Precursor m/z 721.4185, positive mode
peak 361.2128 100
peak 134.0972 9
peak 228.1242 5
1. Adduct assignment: [2M+H]+
2. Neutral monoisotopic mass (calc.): 360.2049
3. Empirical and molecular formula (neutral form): C20H28N2O4
4. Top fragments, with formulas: 361.2128 C20H29N2O4+; 228.1242 C11H18NO4+; 134.0972 C9H12N+
5. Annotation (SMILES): c1cc(N2CC(C(=O)NCC(CCC)C(=O)O)CCC2=O)cc(C)c1C
6. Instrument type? Bruker timsTOF Pro 2
7. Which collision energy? 40 eV
8. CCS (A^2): 269.2
